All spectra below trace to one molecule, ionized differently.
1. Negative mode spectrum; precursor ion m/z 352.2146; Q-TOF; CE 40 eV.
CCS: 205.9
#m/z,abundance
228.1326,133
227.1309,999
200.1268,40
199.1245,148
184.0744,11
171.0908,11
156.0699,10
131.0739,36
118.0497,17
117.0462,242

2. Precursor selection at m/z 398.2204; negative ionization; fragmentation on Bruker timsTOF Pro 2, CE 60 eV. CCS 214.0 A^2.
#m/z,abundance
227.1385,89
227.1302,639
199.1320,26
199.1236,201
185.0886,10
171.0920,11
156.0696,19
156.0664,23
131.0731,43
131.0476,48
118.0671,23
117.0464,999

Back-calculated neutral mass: 353.2219 from 352.2146 as [M-H]-, 353.2222 from 398.2204 as [M+HCOO]-.
Neutral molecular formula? C20H27N5O
What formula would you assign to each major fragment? from the [M+HCOO]- precursor, 227.1302 C13H15N4-; 199.1236 C13H15N2-; 117.0464 C7H5N2-
Structure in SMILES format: O=C(Nc1ccc(-c2nnc3n2CCCCC3)cc1)NC1CCCCC1
